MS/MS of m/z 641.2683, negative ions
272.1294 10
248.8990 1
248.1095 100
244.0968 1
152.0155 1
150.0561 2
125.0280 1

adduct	[2M-H]-
formula	C17H20FNO4
smiles	c1(NC(=O)CC2=CCCCC2)ccc(OC(C)C(=O)O)c(F)c1
instrument	Bruker timsTOF Pro 2
collision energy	60 eV
ccs	256.4
